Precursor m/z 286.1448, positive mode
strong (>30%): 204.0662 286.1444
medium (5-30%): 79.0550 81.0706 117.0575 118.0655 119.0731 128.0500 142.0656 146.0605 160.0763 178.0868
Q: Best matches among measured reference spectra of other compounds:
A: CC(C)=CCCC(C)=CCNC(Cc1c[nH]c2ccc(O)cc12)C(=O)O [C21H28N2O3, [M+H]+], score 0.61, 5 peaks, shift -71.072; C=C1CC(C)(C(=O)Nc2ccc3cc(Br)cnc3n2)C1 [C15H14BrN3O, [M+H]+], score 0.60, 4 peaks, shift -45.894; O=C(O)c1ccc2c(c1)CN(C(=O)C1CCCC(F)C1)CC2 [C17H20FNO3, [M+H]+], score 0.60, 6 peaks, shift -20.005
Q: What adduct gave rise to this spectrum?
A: [M+H]+
Q: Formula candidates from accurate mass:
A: C17H19NO3 (+3.6 ppm), C7H17F2N7O3 (+5.0 ppm), C11H20N5O2P (+7.2 ppm); 23 CHNOPSFCl formulas within 10 ppm
Q: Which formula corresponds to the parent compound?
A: C17H19NO3
Q: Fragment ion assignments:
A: 204.0662 C11H10NO3+; 160.0763 C10H10NO+; 146.0605 C9H8NO+; 118.0655 C8H8N+; 81.0706 C6H9+
Q: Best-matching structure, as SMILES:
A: COC(=O)c1ccc2c(c1)CCN2C(=O)C1CC=CCC1
Q: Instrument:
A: Bruker timsTOF Pro 2
Q: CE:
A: 20/40/60 eV combined
Q: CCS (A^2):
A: 169.5
